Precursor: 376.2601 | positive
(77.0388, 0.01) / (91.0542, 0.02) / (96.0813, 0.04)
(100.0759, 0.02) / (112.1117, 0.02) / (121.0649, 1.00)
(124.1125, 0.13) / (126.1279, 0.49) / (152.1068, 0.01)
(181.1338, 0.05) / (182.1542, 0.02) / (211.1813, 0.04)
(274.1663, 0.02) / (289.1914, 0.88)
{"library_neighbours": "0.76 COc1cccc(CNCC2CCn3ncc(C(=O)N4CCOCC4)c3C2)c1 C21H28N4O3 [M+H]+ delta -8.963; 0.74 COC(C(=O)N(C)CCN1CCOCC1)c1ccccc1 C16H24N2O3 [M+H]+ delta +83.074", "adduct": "[M+H]+", "formula": "C21H33N3O3", "diagnostic_ions": "121.0649 = methoxybenzyl", "smiles": "O=C(CN1CCC(CCN2CCOCC2)CC1)NCc1ccc(OC)cc1", "instrument": "Bruker timsTOF Pro 2", "collision_energy": "40 eV", "ccs": "192.9"}
